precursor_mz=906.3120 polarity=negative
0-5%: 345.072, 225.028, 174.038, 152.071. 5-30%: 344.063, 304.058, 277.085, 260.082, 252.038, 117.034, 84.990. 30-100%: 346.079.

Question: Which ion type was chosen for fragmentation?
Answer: [M+HCOO]-
Question: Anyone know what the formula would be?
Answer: C43H46F3N7O7S
Question: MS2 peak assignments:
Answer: 84.990 CF3O-
Question: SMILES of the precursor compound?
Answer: Cc1ncsc1-c1ccc(CNC(=O)C2CC(O)CN2C(=O)C(NC(=O)COCCOc2ccc(-c3cc(Nc4ccc(OC(F)(F)F)cc4)ncn3)cc2)C(C)(C)C)cc1
Question: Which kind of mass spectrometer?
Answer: Orbitrap ID-X
Question: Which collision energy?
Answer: NCE 60%
